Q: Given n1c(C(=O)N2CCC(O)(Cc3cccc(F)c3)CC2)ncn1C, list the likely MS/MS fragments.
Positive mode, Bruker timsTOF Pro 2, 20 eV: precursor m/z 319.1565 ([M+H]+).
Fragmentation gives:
109.045 4 C7H6F+
110.035 17 C4H4N3O+
127.062 37 C4H7N4O+
139.062 69 C5H7N4O+
147.061 8 C10H8F+
175.092 58 C12H12F+
192.119 3 C12H15FN+
283.135 4 C16H16FN4+
301.146 100 C16H18FN4O+
319.157 44 C16H20FN4O2+
Collision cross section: 175.2
